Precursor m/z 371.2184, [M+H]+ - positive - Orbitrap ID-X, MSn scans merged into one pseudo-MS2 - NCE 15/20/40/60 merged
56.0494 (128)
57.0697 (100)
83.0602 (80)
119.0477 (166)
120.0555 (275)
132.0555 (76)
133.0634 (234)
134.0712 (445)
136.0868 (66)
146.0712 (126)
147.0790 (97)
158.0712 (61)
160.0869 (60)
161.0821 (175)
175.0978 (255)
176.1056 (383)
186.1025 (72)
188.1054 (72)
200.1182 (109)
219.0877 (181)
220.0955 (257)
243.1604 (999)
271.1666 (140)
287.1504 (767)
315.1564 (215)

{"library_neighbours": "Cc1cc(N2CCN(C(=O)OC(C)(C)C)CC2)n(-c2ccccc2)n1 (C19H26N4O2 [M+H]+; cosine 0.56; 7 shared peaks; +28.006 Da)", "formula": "C19H26N6O2", "precursor_ion": "C19H27N6O2+", "fragments": "315.1564 C15H19N6O2+; 271.1666 C14H19N6+; 200.1182 C12H14N3+; 57.0697 C4H9+; 56.0494 C3H6N+", "name": "tert-butyl 4-[6-(4-cyclopropyl-1H-1,2,3-triazol-1-yl)pyridin-2-yl]piperazine-1-carboxylate", "smiles": "CC(C)(C)OC(=O)N1CCN(c2cccc(-n3cc(C4CC4)nn3)n2)CC1"}
